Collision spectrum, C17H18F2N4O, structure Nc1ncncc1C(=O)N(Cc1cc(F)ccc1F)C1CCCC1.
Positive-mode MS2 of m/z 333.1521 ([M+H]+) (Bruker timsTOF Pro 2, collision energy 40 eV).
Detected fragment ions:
intense, >30%	265.090 [C12H11F2N4O+] / 127.037 [C7H5F2+] / 122.036 [C5H4N3O+]
moderate, 5-30%	248.066 [C12H8F2N3O+] / 247.080 [C12H9F2N4+] / 144.063 [C7H8F2N+] / 124.052 [C5H6N3O+] / 95.025
faint, <5%	333.152 [C17H19F2N4O+] / 212.125 [C12H16F2N+] / 210.110 [C12H14F2N+] / 200.063 / 121.052 / 97.041
Ion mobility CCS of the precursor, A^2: 175.4
